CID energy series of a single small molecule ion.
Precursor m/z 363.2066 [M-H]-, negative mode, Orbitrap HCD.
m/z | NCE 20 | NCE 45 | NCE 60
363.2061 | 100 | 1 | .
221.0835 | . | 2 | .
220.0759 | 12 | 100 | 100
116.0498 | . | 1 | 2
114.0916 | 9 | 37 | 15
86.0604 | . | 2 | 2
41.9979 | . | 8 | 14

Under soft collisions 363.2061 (C23H27N2O2-) leads; under hard collisions 220.0759 (C15H10NO-) leads.
Fragments: 220.0759 C15H10NO-; 114.0916 C6H12NO-; 41.9979 CNO-
Formula: C23H28N2O2
Smiles: C(=O)(NCC(c1ccc(OC)cc1)c1c[nH]c2ccccc12)C(CC)CC
